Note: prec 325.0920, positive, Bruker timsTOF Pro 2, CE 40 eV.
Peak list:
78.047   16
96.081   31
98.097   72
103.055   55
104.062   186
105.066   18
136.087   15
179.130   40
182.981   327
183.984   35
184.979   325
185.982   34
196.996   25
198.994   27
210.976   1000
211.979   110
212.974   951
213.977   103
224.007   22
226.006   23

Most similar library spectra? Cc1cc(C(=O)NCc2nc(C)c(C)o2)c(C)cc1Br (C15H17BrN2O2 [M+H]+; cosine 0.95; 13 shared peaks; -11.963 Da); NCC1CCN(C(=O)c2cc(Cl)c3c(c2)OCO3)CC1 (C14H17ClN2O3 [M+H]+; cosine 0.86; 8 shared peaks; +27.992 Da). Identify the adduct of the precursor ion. [M+H]+. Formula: C15H21BrN2O. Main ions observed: 210.976 C9H8BrO+; 182.981 C8H8Br+; 104.062 C8H8+. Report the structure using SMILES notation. Cc1cc(C(=O)NCC2CCN(C)C2)c(C)cc1Br. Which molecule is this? 4-bromo-2,5-dimethyl-N-[(1-methylpyrrolidin-3-yl)methyl]benzamide.
